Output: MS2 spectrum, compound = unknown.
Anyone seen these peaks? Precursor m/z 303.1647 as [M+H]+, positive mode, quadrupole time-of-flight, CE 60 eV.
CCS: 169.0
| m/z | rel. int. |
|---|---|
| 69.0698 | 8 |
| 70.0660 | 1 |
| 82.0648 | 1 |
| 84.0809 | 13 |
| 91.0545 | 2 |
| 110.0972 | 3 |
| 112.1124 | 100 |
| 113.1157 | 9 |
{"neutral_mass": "302.1565", "precursor_ion": "C16H23N4S+", "fragments": "112.1124 C7H14N+, 84.0809 C5H10N+, 69.0698 C5H9+", "diagnostic_ions": "84.0809 = tetrahydropyridinium (piperidine type)", "formula": "C16H22N4S", "smiles": "Cc1ccccc1-n1cnnc1SCCN1CCCCC1"}
